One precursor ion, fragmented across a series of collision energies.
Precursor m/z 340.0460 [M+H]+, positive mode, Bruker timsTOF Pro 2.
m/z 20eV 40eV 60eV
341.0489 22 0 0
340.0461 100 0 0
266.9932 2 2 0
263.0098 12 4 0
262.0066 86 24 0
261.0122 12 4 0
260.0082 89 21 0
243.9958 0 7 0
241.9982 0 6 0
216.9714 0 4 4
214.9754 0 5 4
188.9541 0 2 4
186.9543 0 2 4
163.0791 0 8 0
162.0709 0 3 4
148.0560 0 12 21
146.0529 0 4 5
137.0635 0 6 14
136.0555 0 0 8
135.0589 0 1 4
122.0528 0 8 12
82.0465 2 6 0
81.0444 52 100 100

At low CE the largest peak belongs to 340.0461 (C14H16BrFN3O+); by high CE, 81.0444 (C4H5N2+) is largest.
Formula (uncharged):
C14H15BrFN3O
2D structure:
Fc1ccc(C2CN(Cc3c[nH]cn3)CCO2)cc1Br
